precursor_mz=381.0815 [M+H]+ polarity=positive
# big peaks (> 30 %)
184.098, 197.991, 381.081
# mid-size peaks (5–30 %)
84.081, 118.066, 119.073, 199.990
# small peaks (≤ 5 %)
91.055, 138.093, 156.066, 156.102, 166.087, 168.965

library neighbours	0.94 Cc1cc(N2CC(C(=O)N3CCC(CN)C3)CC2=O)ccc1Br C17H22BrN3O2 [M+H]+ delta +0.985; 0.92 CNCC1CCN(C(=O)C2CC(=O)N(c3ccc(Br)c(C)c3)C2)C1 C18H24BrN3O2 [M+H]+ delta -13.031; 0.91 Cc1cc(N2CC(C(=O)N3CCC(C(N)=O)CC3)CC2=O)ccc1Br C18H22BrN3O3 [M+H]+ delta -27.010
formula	C17H21BrN2O3
rdbe	8
smiles	Cc1cc(N2CC(C(=O)N3CCC(C)(O)C3)CC2=O)ccc1Br
instrument	Bruker timsTOF Pro 2
collision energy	20/40/60 eV combined
ccs	186.7
